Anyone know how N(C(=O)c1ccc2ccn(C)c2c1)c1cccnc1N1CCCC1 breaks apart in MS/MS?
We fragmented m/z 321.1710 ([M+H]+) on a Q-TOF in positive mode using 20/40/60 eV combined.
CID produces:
M/Z & Relative & Ion \\
77.039 & 34 & C6H5+ \\
103.055 & 90 &  \\
128.050 & 32 & C9H6N+ \\
130.066 & 371 & C9H8N+ \\
158.061 & 999 & C10H8NO+ \\
321.172 & 130 & C19H21N4O+ \\
